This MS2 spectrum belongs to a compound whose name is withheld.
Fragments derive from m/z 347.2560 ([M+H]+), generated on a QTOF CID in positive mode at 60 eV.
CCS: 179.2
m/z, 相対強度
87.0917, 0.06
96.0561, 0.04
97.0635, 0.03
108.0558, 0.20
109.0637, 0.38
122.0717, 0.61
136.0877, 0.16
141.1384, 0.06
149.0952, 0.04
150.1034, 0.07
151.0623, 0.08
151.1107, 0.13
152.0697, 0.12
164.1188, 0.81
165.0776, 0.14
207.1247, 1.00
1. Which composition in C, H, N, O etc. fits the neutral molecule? C18H30N6O
2. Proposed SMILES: O=C(NCCc1nnc2n1CCCCC2)N1CCN(CC2CC2)CC1
